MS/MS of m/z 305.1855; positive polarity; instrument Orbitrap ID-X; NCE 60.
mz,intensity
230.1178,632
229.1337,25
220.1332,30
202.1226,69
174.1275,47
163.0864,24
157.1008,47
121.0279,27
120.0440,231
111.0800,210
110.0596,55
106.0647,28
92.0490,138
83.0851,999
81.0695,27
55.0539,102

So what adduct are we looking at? [M+H]+
Which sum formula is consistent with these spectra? C17H24N2O3
Which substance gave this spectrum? 3-[(cyclohexylcarbonyl)amino]-N-(2-methoxyethyl)benzamide
Candidate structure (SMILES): COCCNC(=O)c1cccc(NC(=O)C2CCCCC2)c1
